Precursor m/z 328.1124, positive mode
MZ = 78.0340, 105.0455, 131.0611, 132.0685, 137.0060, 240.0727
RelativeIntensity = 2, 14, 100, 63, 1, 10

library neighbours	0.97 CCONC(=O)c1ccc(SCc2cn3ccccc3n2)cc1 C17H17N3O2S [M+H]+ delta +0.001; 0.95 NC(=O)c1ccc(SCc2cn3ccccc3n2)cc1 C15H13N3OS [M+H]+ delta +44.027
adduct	[M+H]+
candidate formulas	C9H19ClFN7OS (+2.1 ppm), C11H16F3N3O5 (+2.8 ppm), C17H17N3O2S (+3.0 ppm), C13H17N3O7 (-4.7 ppm), C11H20Cl2FN5O (+6.8 ppm); 58 CHNOPSFCl formulas within 10 ppm
formula	C17H17N3O2S
groups	amide, thioether, benzene ring, pyridine, imidazole
smiles	CON(C)C(=O)c1ccc(SCc2cn3ccccc3n2)cc1
instrument	Bruker timsTOF Pro 2
collision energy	40 eV
ccs	172.7
